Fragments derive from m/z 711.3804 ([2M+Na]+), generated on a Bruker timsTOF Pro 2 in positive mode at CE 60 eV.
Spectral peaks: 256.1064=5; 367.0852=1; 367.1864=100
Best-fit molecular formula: C17H24N6O2. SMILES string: CCN1C(=O)CCC(C(=O)N(C)Cc2cc[nH]n2)C1c1nccn1C.
